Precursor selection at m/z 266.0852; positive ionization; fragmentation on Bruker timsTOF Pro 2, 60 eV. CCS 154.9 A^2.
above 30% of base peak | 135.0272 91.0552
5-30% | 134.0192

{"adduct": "[M+H]+", "formula": "C13H15NO3S", "smiles": "CN(CCC(=O)O)C(=O)C1CSc2ccccc21"}
